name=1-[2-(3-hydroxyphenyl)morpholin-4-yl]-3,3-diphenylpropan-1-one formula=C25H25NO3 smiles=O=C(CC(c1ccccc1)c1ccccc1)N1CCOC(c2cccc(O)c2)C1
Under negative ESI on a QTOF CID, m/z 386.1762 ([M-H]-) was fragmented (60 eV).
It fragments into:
mzs: [77.040, 92.029, 93.035, 106.043, 107.050, 119.050, 121.029, 123.045, 132.046, 135.044, 144.045, 146.060, 148.077, 178.088, 179.086]
intensities: [40, 43, 96, 115, 145, 123, 999, 62, 166, 63, 39, 132, 68, 167, 134]
ion: ["C6H5-", "C6H4O-", "C6H5O-", "C7H6O-", "C7H7O-", "C8H7O-", "C7H5O2-", "C7H7O2-", "C8H6NO-", "C8H7O2-", "C9H6NO-", "C9H8NO-", "C9H10NO-", "C10H12NO2-", "C14H11-"]
Ion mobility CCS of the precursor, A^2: 195.2
